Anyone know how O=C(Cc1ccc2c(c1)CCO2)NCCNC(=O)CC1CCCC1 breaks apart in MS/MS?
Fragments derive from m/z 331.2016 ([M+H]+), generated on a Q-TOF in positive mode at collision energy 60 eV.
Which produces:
{77.039, 0.04}
{79.055, 0.04}
{83.086, 0.03}
{103.055, 0.04}
{105.070, 0.09}
{133.065, 1.00}
{154.123, 0.13}
{204.103, 0.06}
CCS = 191.3
